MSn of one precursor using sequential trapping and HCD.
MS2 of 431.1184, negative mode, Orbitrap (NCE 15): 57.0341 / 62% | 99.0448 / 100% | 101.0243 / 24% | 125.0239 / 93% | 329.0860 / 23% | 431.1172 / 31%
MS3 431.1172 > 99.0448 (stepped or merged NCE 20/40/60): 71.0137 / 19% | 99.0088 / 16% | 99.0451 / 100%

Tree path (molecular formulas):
C18H23O12- -(C13H16O10)-> C5H7O2-
Q: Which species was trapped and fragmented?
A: [M-H]-
Q: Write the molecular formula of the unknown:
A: C18H24O12
Q: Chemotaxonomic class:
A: Lipids and lipid-like molecules > Saccharolipids
Q: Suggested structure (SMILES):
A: Cc1occc(=O)c1OC1OC(COC(=O)CC(C)(O)CC(=O)O)C(O)C(O)C1O
Q: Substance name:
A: Licoagroside B
